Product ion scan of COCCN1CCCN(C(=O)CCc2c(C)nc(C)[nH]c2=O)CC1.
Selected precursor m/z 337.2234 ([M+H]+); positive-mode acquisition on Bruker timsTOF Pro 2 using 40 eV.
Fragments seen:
```text
96.0450  4
99.0926  4
102.0919  3
116.1076  5
131.1184  3
137.0714  100
151.0874  67
159.1499  25
179.0819  80
```
